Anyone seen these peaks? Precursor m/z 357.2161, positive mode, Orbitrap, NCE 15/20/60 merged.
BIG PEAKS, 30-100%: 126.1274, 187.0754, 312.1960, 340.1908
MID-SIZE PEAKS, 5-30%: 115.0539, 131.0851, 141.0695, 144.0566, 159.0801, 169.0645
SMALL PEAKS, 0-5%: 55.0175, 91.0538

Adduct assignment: [M+H]+
Elemental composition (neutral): C21H28N2O3
Annotate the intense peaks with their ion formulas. 340.1908 C21H26NO3+; 312.1960 C20H26NO2+; 187.0754 C12H11O2+; 159.0801 C11H11O+; 144.0566 C10H8O+; 141.0695 C11H9+; 131.0851 C10H11+; 126.1274 C8H16N+
What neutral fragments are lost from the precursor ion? H3N (ammonia) to 340.1908; CH3NO (formamide (or NH3 + CO)) to 312.1960
What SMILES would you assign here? CC1(C)CCC(NC(=O)C2CC23CCOc2ccccc23)(C(N)=O)CC1
